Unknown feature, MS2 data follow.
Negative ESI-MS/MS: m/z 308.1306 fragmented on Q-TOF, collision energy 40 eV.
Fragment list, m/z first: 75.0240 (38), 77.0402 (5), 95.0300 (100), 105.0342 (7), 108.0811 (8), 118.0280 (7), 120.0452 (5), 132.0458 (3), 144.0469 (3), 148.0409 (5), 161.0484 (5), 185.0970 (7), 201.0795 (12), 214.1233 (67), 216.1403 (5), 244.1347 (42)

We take [M-H]-, so the intact neutral weighs 308.1306 + 1.0073 = 309.1379 Da.
formula_candidates=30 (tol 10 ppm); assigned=C16H20FNO4; error=+0.8 ppm; rdbe=7
Working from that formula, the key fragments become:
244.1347 C15H18NO2-, loss of CHFO2
214.1233 C14H16NO-, loss of C2H3FO3
201.0795 C12H11NO2-, loss of C4H8FO2
95.0300 C6H4F-, loss of C10H15NO4
75.0240 C6H3-, loss of C10H16FNO4
Bond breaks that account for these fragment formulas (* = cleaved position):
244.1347 *c1ccc(C(=O)N2CCC(CO)(CCC)C2)c(*)c1
95.0300 *c1ccc(*)c(F)c1
Which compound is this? 3-fluoro-4-[3-(hydroxymethyl)-3-propylpyrrolidine-1-carbonyl]benzoic acid, C16H20FNO4, SMILES CCCC1(CO)CCN(C(=O)c2ccc(C(=O)O)cc2F)C1.
